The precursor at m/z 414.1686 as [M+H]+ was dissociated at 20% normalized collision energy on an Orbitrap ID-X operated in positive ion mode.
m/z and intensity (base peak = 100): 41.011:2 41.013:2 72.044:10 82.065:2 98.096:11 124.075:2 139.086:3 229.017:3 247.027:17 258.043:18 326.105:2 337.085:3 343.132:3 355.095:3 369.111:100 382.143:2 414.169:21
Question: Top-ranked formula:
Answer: C18H27N3O6S
Question: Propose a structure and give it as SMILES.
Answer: C(NS(=O)(=O)c1cc(C(=O)OC)ccc1OC)C1CCN(C(=O)N(C)C)CC1
